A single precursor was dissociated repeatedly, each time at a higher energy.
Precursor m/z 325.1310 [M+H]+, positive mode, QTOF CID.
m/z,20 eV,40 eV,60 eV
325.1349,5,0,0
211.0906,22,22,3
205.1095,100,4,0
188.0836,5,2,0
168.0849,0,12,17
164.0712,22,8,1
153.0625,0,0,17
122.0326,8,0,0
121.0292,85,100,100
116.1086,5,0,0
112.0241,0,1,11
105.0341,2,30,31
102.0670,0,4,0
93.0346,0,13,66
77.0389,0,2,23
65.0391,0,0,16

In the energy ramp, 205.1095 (C10H13N4O+) starts as the base peak and 121.0292 (C7H5O2+) ends as it.
- What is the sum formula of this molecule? C17H16N4O3
- Connectivity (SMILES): O=C(NCCNc1noc(-c2ccccc2)n1)c1ccc(O)cc1
